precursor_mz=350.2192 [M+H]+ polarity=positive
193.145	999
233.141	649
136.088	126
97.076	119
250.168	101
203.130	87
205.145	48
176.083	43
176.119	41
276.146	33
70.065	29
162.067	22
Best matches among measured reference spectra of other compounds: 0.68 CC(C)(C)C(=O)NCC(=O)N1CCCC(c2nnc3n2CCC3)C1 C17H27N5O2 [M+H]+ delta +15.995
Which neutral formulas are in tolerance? C17H27N5O3 (+1.5 ppm), C11H28N9O2P (+4.5 ppm), C17H30ClF2N3 (+6.6 ppm); 19 CHNOPSFCl formulas within 10 ppm
Which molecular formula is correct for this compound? C17H27N5O3
MS2 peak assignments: 233.141 C12H17N4O+; 193.145 C10H17N4+; 136.088 C7H10N3+
Substructures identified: amide, tertiary amine, carbamate, pyridine, piperazine
Structural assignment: CN1CCN(c2ccc(NC(=O)CNC(=O)OC(C)(C)C)nc2)CC1
Which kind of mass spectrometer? Bruker timsTOF Pro 2
Collision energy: 40 eV
CCS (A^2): 194.4
